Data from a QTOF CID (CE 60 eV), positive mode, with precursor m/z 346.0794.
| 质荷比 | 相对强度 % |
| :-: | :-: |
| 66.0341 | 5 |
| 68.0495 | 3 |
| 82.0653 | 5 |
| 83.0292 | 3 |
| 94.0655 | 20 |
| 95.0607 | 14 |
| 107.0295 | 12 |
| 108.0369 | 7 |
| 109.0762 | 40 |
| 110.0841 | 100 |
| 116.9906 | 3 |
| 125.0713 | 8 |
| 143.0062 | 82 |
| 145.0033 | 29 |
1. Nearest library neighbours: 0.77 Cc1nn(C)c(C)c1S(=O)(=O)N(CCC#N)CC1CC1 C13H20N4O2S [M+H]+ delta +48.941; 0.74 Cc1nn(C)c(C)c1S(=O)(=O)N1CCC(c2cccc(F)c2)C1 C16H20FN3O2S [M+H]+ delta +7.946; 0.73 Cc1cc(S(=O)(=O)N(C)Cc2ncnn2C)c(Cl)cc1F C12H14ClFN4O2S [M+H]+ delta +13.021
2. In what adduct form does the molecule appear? [M+H]+
3. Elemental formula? C14H17ClFN3O2S
4. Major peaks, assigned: 143.0062 C7H5ClF+; 110.0841 C6H10N2+; 109.0762 C6H9N2+
5. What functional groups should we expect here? sulfonamide; benzene ring; pyrazole; aryl fluoride; aryl chloride
6. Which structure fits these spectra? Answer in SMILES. Cc1nn(C)c(C)c1S(=O)(=O)N(C)Cc1ccc(F)cc1Cl
